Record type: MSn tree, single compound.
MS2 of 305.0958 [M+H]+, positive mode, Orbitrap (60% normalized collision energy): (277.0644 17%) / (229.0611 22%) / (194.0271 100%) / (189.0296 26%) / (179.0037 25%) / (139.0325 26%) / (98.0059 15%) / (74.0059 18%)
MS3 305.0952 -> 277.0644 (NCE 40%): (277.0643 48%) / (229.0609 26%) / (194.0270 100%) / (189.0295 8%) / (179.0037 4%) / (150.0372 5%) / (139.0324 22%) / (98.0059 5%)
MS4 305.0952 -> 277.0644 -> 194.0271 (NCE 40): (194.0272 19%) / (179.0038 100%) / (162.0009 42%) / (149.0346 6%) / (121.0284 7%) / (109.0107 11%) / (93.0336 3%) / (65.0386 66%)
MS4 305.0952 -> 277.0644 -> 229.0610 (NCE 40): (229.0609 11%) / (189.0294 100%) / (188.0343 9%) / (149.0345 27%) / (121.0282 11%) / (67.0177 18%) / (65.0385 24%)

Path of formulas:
C15H17N2O3S+ -(C2H4)-> C13H13N2O3S+ -(CH4S)-> C12H9N2O3+
What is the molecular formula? C15H16N2O3S
Structure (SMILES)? CCOC(=O)c1ccc(Oc2cc(C)nc(SC)n2)cc1
